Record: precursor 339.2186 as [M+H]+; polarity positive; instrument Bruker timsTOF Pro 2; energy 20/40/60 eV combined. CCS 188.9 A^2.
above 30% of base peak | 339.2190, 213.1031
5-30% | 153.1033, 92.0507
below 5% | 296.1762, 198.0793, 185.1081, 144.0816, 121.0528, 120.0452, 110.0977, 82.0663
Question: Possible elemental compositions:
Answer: C17H27FN4O2 (-1.4 ppm), C20H26N4O (+2.0 ppm), C18H36Cl2O (-8.9 ppm), C13H31N4O4P (+9.0 ppm); 25 CHNOPSFCl formulas within 10 ppm
Question: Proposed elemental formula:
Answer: C20H26N4O
Question: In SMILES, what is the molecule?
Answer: Cc1cc(C(=O)N2CCC3(CN(C)C3)C2)c(C)n1Cc1ccncc1
